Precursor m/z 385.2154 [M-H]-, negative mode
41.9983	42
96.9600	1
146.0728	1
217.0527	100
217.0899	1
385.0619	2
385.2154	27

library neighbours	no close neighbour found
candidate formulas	C20H27FN6O (-0.9 ppm), C23H26N6 (+2.0 ppm), C22H36ClFS (+4.3 ppm), C14H32ClFN6O3 (+4.7 ppm); 31 CHNOPSFCl formulas within 5 ppm
formula	C20H27FN6O
fragments	217.0527 C10H6FN4O-, 41.9983 CNO-
diagnostic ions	41.9983 = cyanate
smiles	CN1CCC(C2CCN(C(=O)NCc3nc(-c4ccc(F)cc4)n[nH]3)C2)CC1
instrument	Orbitrap ID-X
collision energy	merged NCE 20/30/60
